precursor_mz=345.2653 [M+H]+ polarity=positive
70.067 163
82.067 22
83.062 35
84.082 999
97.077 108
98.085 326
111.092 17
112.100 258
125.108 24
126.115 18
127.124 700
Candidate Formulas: C20H32N4O (+1.2 ppm), C17H33FN4O2 (-2.1 ppm), C13H29FN10 (+5.7 ppm), C20H37FOS (+9.0 ppm); 11 CHNOPSFCl formulas within 10 ppm
Formula: C20H32N4O
Diagnostic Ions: 84.082 = tetrahydropyridinium (piperidine type)
Rdbe: 7
Smiles: Cc1ccc(NC2CCN(C(=O)C(C)N3CCN(C)CC3)CC2)cc1
Instrument: Bruker timsTOF Pro 2
Collision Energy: 60 eV
Ccs: 194.1
